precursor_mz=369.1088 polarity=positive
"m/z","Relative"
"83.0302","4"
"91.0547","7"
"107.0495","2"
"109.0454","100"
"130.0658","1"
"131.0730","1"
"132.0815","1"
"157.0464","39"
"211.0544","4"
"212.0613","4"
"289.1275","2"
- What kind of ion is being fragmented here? [M+H]+
- Neutral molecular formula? C17H18F2N2O3S
- Assign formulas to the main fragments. 212.0613 C9H12N2O2S+; 157.0464 C8H7F2O+; 91.0547 C7H7+
- Structural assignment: NS(=O)(=O)c1ccc2c(c1)N(Cc1ccccc1OC(F)F)CCC2
- Any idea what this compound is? 1-{[2-(difluoromethoxy)phenyl]methyl}-1,2,3,4-tetrahydroquinoline-7-sulfonamide
- Which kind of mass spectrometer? Bruker timsTOF Pro 2
- CE: 40 eV
- CCS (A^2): 177.7
